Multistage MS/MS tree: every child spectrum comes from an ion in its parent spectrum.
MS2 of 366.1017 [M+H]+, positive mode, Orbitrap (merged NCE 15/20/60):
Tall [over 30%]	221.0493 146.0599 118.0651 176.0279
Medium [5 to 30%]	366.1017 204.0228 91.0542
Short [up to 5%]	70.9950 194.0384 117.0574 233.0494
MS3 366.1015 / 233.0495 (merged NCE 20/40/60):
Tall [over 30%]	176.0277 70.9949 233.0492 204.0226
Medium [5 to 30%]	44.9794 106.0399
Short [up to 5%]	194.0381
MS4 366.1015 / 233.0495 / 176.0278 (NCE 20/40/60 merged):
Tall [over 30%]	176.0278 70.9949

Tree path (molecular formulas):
C18H16N5O2S+, minus C8H7NO gives C10H9N4OS+, minus C2H3NO gives C8H6N3S+
- Determine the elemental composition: C18H15N5O2S
- Which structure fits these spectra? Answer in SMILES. O=C(Cc1csc(-c2ncccn2)n1)NCc1ccc2c(c1)CC(=O)N2
